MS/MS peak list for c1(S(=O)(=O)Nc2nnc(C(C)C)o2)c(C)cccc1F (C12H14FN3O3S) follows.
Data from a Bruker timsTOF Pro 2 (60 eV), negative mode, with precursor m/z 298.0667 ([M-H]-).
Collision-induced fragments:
strong (>30%): 89.0388 109.0452 149.0522
medium (5-30%): 103.9680 213.0145 125.0407 128.0379 148.0439
CCS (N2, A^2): 167.1
